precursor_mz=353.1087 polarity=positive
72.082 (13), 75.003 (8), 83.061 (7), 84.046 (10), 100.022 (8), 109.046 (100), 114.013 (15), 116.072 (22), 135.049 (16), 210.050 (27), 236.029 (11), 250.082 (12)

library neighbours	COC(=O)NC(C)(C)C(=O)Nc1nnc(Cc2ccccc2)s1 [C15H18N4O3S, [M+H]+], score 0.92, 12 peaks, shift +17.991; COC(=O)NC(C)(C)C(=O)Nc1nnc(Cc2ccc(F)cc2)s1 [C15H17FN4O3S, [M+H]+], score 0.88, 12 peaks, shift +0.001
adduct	[M+H]+
formula	C15H17FN4O3S
diagnostic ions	109.046 = fluorobenzyl
smiles	COC(=O)NC(C)(C)C(=O)Nc1nnc(Cc2cccc(F)c2)s1
name	methyl N-[1-({5-[(3-fluorophenyl)methyl]-1,3,4-thiadiazol-2-yl}carbamoyl)-1-methylethyl]carbamate
instrument	Bruker timsTOF Pro 2
collision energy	60 eV
ccs	183.4
